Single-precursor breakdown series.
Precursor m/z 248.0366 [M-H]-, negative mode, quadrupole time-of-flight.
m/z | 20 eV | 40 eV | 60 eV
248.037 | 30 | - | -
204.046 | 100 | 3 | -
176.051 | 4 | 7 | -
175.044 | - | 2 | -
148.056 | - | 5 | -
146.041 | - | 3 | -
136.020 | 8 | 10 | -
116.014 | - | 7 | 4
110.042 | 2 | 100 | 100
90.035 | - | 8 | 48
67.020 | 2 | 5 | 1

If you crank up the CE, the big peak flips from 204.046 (C11H7FNO2-) to 110.042 (C6H5FN-).
{"fragments": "204.046 C11H7FNO2-; 110.042 C6H5FN-; 90.035 C6H4N-", "formula": "C12H8FNO4", "name": "4-fluoro-2-(furan-3-amido)benzoic acid", "smiles": "c1cc(C(=O)O)c(NC(=O)c2ccoc2)cc1F"}
